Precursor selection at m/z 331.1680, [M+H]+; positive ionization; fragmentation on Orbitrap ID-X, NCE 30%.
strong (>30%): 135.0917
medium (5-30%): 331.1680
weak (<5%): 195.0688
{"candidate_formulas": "C18H23ClN4 (-1.2 ppm), C9H27N6O3PS (+1.3 ppm), C11H19F5N6 (+4.8 ppm); 25 CHNOPSFCl formulas within 5 ppm", "formula": "C18H23ClN4", "fragments": "195.0688 C10H12ClN2+; 135.0917 C8H11N2+", "rdbe": "9", "smiles": "Cn1nc2c(c1CN1CCN(c3ccccc3Cl)CC1)CCC2"}
